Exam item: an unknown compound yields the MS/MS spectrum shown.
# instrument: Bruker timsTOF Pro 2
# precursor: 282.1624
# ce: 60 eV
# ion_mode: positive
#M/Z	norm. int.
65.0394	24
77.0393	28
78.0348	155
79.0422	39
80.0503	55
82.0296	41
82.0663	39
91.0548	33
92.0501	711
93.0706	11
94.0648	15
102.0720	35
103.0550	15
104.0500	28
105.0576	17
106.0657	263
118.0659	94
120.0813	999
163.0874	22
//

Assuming [M+H]+, what neutral mass results? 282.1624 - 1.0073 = 281.1551 Da.
14 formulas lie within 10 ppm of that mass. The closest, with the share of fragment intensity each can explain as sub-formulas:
C16H24ClNO +1.7 ppm, 99%
C15H24NO2P +2.3 ppm, 99%
C14H23N3OS -3.8 ppm, 99%
C14H20FN3O2 +4.2 ppm, 100%
C17H19N3O +8.2 ppm, 99%
Fragment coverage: C14H20FN3O2 equals C17H19N3O. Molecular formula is C14H20FN3O2 (+4.2 ppm, RDBE 6).
Assigned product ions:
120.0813 C8H10N+, loss of C6H11FN2O2
118.0659 C5H9FNO+, loss of C9H12N2O
106.0657 C7H8N+, loss of C7H13FN2O2
102.0720 C5H9FN+, loss of C9H12N2O2
91.0548 C7H7+, loss of C7H14FN3O2
82.0663 C5H8N+, loss of C9H13FN2O2
Which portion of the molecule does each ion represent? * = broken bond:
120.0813 *CC(C)c1ccccn1
118.0659 *N1CC(F)CC1CO
106.0657 *C(C)c1ccccn1
102.0720 *CC1CC(F)CN1*
Record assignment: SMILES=CC(CNC(=O)N1CC(F)CC1CO)c1ccccn1; formula=C14H20FN3O2
